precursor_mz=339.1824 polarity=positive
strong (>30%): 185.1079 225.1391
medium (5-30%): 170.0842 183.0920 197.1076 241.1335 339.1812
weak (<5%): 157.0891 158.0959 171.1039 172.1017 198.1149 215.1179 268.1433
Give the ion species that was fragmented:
[M+H]+
What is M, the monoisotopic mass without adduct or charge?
338.1743
Possible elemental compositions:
C12H22N10S (+0.5 ppm), C10H24FN8O2P (+2.2 ppm), C19H22N4O2 (+2.5 ppm), C11H26N6O4S (+4.4 ppm); 38 CHNOPSFCl formulas within 10 ppm
What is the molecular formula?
C19H22N4O2
Which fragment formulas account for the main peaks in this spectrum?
225.1391 C15H17N2+, 185.1079 C12H13N2+, 170.0842 C11H10N2+
Precursor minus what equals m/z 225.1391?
C4H6N2O2
Assigned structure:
Cc1cnc2c(C)cccc2c1N1CC(O)C(Oc2cnn(C)c2)C1
Instrument:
Bruker timsTOF Pro 2
Energy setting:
40 eV
CCS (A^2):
182.5
